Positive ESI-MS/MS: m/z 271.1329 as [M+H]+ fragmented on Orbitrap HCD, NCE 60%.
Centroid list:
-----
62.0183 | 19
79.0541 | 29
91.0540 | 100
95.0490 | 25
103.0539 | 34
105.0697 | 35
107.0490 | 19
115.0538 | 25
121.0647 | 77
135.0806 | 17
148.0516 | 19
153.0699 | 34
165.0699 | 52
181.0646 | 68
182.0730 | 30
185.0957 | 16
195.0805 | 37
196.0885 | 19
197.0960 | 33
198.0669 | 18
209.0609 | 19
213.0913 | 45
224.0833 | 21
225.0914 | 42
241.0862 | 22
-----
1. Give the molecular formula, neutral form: C17H18O3
2. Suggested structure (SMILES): COc1ccc(C=Cc2cc(OC)cc(OC)c2)cc1
